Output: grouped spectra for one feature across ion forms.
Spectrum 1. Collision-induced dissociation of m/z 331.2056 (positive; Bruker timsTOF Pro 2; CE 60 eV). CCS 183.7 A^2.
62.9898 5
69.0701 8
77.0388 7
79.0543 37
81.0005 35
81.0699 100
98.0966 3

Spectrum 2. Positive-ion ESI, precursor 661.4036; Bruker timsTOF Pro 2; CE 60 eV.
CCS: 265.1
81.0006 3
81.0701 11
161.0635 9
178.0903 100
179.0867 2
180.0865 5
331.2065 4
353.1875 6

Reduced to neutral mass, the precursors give 330.1983 from 331.2056 as [M+H]+, 330.1982 from 661.4036 as [2M+H]+.
1. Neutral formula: C16H30N2O3S
2. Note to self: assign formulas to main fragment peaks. from the [M+H]+ precursor, 81.0699 C6H9+; 81.0005 CH5O2S+; 79.0543 C6H7+; 77.0388 C6H5+; 69.0701 C5H9+
3. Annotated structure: CC1CCC(NC(=O)NC2CCC(S(C)(=O)=O)CC2)CC1C
4. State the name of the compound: 3-(3,4-dimethylcyclohexyl)-1-[(1s,4s)-4-methanesulfonylcyclohexyl]urea
